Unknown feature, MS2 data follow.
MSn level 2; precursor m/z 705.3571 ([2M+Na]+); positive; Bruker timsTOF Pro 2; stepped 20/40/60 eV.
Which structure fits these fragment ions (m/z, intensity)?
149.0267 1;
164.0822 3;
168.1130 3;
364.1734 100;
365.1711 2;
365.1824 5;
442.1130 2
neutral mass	341.1852
precursor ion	C36H46N10NaO4+
formula	C18H23N5O2
rdbe	10
groups	methoxy, benzene ring
smiles	CCOc1cc(CCCNc2ccc3nnc(C)n3n2)ccc1OC
